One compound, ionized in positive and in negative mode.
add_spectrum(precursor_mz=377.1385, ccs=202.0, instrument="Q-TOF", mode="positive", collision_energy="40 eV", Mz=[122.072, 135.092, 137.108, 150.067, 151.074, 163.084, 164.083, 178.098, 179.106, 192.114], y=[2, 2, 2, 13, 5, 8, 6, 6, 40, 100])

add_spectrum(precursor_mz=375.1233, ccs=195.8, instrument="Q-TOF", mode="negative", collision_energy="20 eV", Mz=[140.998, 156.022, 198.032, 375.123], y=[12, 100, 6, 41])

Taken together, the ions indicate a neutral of 376.1312 from 377.1385 as [M+H]+, 376.1306 from 375.1233 as [M-H]-.
Question: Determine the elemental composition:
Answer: C18H21ClN4O3
Question: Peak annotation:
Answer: from the [M+H]+ precursor, 192.114 C10H14N3O+, 178.098 C9H12N3O+, 150.067 C7H8N3O+
Question: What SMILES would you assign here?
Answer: CCn1nc2c(cc1=O)CN(CC(=O)Nc1cc(Cl)ccc1OC)CC2
